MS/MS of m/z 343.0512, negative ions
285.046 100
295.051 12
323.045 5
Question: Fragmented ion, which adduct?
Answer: [M-H]-
Question: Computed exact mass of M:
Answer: 344.0591
Question: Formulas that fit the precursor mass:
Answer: C23H8N2O2 (-0.3 ppm), C12H13FN4O5S (-1.7 ppm), C17H16ClF3S (-8.3 ppm), C11H15ClF6O3 (-8.5 ppm); 119 CHNOPSFCl formulas within 10 ppm
Question: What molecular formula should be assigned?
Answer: C12H13FN4O5S
Question: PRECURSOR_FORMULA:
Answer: C12H12FN4O5S-
Question: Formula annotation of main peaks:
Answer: 323.045 C12H11N4O5S-; 295.051 C11H11N4O4S-; 285.046 C10H10FN4O3S-
Question: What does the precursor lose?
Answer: FH (hydrogen fluoride) to 323.045
Question: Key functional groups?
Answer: carboxylic acid, sulfonamide, benzene ring, aryl fluoride
Question: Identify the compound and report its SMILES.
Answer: Cn1nncc1CNS(=O)(=O)c1ccc(OCC(=O)O)c(F)c1
Question: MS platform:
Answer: Bruker timsTOF Pro 2
Question: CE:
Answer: 20 eV
Question: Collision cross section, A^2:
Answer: 168.8
